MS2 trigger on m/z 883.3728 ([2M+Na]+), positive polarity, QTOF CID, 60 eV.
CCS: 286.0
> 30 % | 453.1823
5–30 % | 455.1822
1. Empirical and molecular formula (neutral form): C23H30N2O4S
